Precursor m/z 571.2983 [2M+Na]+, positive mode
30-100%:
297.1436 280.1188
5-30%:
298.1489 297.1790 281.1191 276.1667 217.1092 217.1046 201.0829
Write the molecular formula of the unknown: C13H18N6O
Identify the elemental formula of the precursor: C26H36N12NaO2+
Major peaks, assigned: 297.1436 C13H18N6NaO+; 217.1046 C9H14N4NaO+
Canonical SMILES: NC(=O)c1cc(C2CCCN(Cc3ncc[nH]3)C2)n[nH]1
Which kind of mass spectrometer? Bruker timsTOF Pro 2
Collision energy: 40 eV
CCS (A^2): 228.0
